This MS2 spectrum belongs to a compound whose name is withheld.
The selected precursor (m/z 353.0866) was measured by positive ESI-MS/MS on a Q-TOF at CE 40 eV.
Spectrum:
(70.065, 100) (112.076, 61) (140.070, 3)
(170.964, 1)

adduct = [M+H]+
formula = C16H21BrN2O2
smiles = C(c1ccc(Br)cc1)C(C)NC(=O)C1CCCN1C(C)=O
